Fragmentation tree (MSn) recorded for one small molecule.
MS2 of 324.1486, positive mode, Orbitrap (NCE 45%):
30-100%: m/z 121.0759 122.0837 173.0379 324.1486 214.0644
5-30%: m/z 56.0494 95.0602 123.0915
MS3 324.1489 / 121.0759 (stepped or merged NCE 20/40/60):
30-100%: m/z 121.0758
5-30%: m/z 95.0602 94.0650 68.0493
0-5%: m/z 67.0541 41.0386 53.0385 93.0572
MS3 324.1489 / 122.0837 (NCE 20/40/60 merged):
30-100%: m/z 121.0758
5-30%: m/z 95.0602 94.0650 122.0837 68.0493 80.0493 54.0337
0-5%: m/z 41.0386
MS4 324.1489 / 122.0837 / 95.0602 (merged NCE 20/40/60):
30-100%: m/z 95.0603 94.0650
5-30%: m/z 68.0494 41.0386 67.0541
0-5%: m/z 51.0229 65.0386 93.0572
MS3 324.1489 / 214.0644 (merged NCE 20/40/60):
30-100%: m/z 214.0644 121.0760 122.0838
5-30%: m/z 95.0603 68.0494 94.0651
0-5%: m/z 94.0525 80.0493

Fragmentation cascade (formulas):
C14H22N5O2S+, minus C7H13N3O2S gives C7H9N2+
C14H22N5O2S+, minus C7H12N3O2S gives C7H10N2+, minus C2H3 gives C5H7N2+
C14H22N5O2S+, minus C6H10N2 gives C8H12N3O2S+
1. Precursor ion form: [M+H]+
2. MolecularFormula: C14H21N5O2S
3. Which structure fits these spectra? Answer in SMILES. C1C(Cn2cc(C)cn2)CN1S(=O)(=O)c1c(C)nn(C)c1C
